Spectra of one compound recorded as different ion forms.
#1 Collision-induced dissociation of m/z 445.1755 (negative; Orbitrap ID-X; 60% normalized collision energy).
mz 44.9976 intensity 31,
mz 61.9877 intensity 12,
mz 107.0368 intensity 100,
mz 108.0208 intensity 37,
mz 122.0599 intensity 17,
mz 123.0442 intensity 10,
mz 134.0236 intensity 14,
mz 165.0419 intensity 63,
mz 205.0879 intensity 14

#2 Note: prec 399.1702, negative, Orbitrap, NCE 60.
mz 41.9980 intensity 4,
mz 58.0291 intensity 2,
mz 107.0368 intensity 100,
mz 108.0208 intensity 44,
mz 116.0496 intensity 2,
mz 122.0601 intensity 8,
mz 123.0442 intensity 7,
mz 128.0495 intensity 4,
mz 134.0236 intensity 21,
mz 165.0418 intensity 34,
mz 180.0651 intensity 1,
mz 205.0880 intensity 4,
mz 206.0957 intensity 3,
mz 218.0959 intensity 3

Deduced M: 400.1773 from 445.1755 as [M+HCOO]-; 400.1775 from 399.1702 as [M-H]-.
Formula: C25H24N2O3
Fragments: from the [M+HCOO]- precursor, 165.0419 C8H7NO3-; 134.0236 C7H4NO2-; 123.0442 C7H7O2-; 122.0599 C7H8NO-; 108.0208 C6H4O2-
Smiles: COc1ccc(OCC(=O)NCC(c2ccccc2)c2c[nH]c3ccccc23)cc1
